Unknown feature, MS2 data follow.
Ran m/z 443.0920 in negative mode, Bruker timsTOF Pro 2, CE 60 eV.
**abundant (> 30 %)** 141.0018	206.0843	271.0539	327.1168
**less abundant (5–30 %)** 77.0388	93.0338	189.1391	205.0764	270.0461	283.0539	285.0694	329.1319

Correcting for [M-H]-, the parent compound comes out at 443.0920 + 1.0073 = 444.0993 Da.
For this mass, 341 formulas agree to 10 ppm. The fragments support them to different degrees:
C21H20N2O7S +0.3 ppm, 100%
C19H22F2N2O4S2 +0.8 ppm, 100%
C14H20N8O5S2 -1.2 ppm, 100%
Peak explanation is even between C19H22F2N2O4S2 and C21H20N2O7S. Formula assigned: C19H22F2N2O4S2 (+0.8 ppm, RDBE 9).
Going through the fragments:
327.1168 C18H19N2O2S-, loss of CH2F2O2S
189.1391 C12H17N2-, loss of C7H4F2O4S2
141.0018 C6H5O2S-, loss of C13H16F2N2O2S
77.0388 C6H5-, loss of C13H16F2N2O4S2
Explained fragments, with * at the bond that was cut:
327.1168 *c1ccccc1S(=O)(=O)Nc1cccc2c1CN(CCCC)C2
189.1391 *Nc1cccc2c1CN(CCCC)C2
77.0388 *c1ccccc1*
Output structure CCCCN1Cc2cccc(NS(=O)(=O)c3ccccc3S(=O)(=O)C(F)F)c2C1, formula C19H22F2N2O4S2.
